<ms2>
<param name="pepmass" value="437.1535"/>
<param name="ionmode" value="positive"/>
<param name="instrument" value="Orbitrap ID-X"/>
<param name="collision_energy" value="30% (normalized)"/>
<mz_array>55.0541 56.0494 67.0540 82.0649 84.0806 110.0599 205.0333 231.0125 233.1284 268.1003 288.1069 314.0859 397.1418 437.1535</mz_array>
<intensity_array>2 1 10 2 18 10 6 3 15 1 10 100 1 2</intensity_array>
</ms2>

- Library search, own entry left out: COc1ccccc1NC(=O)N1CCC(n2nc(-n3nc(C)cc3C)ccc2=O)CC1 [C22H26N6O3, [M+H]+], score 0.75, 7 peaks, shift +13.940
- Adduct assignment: [M+H]+
- Possible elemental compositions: C22H18F2N6O2 (+0.7 ppm), C19H19F3N6O3 (-1.9 ppm), C10H27ClFN10O2PS (+3.0 ppm), C21H23ClF2N4O2 (-3.5 ppm); 117 CHNOPSFCl formulas within 5 ppm
- Which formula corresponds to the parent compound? C19H19F3N6O3
- Identify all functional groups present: methoxy, urea, benzene ring, pyrrolidine, trifluoromethyl
- SMILES: C1(COc2ccc3nnc(C(F)(F)F)n3n2)CCN(C(=O)Nc2ccccc2OC)C1
